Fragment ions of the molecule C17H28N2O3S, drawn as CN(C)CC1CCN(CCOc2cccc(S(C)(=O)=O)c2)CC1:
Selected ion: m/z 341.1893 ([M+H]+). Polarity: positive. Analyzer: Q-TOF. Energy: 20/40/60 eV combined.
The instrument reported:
296.1318/1.00 (C15H22NO3S+), 97.0893/0.24 (C6H11N+), 341.1894/0.17 (C17H29N2O3S+), 96.0814/0.16 (C6H10N+), 298.1310/0.08, 217.1459/0.06 (C14H19NO+), 82.0654/0.05 (C5H8N+), 120.0579/0.03 (C8H8O+)
CCS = 172.4
